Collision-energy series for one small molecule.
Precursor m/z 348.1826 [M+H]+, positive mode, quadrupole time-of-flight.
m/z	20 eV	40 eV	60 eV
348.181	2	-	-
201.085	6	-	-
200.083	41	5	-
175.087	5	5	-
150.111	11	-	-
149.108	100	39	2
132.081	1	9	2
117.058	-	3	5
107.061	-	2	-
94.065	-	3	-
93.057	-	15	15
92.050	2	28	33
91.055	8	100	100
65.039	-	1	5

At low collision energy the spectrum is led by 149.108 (C9H13N2+); at high energy, 91.055 (C7H7+) takes over.
Q: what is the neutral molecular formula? C20H21N5O
Compound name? 3-(1-benzyl-1H-pyrazol-3-yl)-1-cyclopropyl-1-[(pyridin-2-yl)methyl]urea
What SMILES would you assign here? O=C(Nc1ccn(Cc2ccccc2)n1)N(Cc1ccccn1)C1CC1
